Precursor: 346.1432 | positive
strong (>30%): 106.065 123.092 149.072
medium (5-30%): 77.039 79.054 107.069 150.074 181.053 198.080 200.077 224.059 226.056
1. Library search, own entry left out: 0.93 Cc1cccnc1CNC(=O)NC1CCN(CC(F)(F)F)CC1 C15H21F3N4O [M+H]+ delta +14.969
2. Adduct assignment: [M+H]+
3. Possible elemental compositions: C17H20ClN5O (+0.8 ppm), C13H24N5O2PS (-8.4 ppm), C16H25FNO2PS (+9.2 ppm); 65 CHNOPSFCl formulas within 10 ppm
4. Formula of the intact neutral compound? C17H20ClN5O
5. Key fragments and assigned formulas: 149.072 C8H9N2O+; 123.092 C7H11N2+; 106.065 C7H8N+
6. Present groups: urea, pyridine, pyrrolidine, aryl chloride
7. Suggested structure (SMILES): c1cnc(CNC(=O)NC2CCN(c3ncccc3Cl)C2)c(C)c1
8. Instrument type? Bruker timsTOF Pro 2
9. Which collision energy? stepped 20/40/60 eV
10. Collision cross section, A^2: 177.6
